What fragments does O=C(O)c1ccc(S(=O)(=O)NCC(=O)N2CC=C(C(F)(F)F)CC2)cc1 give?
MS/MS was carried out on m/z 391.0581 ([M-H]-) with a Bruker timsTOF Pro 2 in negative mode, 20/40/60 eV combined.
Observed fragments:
77.0399 ... 2.6 <C6H5->
90.0349 ... 2.3 <C6H4N->
110.0416 ... 14.6 <C6H5FN->
130.0472 ... 10.2 <C6H6F2N->
138.0354 ... 2.0
141.0016 ... 26.9 <C6H5O2S->
156.0124 ... 4.0 <C6H6NO2S->
183.0692 ... 3.0
184.0768 ... 2.8
239.0830 ... 3.1
243.0951 ... 8.3
259.0898 ... 9.1
307.0585 ... 13.8
327.0638 ... 12.1
371.0530 ... 100.0 <C15H13F2N2O5S->
391.0618 ... 7.2 <C15H14F3N2O5S->
CCS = 177.8
